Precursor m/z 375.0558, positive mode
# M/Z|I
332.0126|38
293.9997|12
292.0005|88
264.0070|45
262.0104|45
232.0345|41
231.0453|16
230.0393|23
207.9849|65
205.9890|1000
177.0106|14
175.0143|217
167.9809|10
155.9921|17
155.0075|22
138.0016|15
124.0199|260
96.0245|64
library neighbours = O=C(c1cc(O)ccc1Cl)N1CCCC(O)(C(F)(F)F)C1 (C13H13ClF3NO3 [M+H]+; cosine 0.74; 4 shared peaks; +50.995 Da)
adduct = [M+H]+
formula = C14H13F3N4OS2
fragments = 332.0126 C12H9F3N3OS2+, 292.0005 C12H7FN3OS2+, 262.0104 C11H8N3OS2+, 205.9890 C7H3F3NOS+
rdbe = 9
smiles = CN1CCc2nc(NC(=O)c3cccnc3SC(F)(F)F)sc2C1
instrument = Bruker timsTOF Pro 2
collision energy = 40 eV
ccs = 186.6
